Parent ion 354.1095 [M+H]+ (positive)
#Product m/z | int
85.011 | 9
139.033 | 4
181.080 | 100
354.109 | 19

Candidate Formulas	C21H14F3NO (-1.5 ppm), C16H17F2N3O2S (+3.6 ppm), C10H19N5O7S (+4.8 ppm); 92 CHNOPSFCl formulas within 10 ppm
Formula	C16H17F2N3O2S
Fragments	139.033 C6H7N2S+
Smiles	O=C(NCCc1csc(N2CCCC2)n1)c1c(F)ccc(O)c1F
Instrument	Bruker timsTOF Pro 2
Collision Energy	20/40/60 eV combined
